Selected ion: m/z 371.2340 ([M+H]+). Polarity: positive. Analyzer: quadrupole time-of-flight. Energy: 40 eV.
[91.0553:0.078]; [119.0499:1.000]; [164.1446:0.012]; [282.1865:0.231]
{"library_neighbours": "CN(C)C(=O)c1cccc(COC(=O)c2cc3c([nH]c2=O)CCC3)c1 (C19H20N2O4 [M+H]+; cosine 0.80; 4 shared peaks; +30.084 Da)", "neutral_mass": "370.2256", "formula": "C22H30N2O3", "precursor_ion": "C22H31N2O3+", "fragments": "282.1865 C19H24NO+; 119.0499 C8H7O+; 91.0553 C7H7+", "smiles": "Cc1ccc(C(=O)NC(C(=O)NCCO)C23CC4CC(CC(C4)C2)C3)cc1"}
